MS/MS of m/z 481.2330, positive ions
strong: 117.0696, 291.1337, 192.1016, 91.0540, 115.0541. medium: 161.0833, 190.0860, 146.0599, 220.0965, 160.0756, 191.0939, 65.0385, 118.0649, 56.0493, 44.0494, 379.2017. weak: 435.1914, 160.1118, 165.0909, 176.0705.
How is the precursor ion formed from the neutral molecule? [M+H-H2O]+. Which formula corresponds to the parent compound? C27H34N2O7. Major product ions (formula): 291.1337 C15H19N2O4+, 192.1016 C11H14NO2+, 117.0696 C9H9+, 115.0541 C9H7+, 91.0540 C7H7+. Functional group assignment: carboxylic acid, ester, amide, methoxy, secondary amine, benzene ring. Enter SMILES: CCOC(=O)C(CCc1ccccc1)NC(C)C(=O)N1Cc2cc(OC)c(OC)cc2CC1C(=O)O. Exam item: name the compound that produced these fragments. Moexipril. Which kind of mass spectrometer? Orbitrap ID-X, MSn scans merged into one pseudo-MS2. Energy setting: merged NCE 20/30/40/60.
